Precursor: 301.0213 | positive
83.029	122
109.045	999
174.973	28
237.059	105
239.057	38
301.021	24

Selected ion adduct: [M+H]+
Formula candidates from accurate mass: C12H10ClFN2O2S (+1.6 ppm), C10H9N2O7P (-2.4 ppm), C11H12Cl2F2O3 (+2.9 ppm), C10H15ClFO3PS (-3.9 ppm), C6H11F3O8S (+4.5 ppm); 77 CHNOPSFCl formulas within 10 ppm
Candidate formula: C12H10ClFN2O2S
What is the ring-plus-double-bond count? 8
Structure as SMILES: O=S(=O)(Cc1cccc(F)c1)Nc1cc(Cl)ccn1
Instrument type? Bruker timsTOF Pro 2
CE: 20/40/60 eV combined
CCS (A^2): 156.4
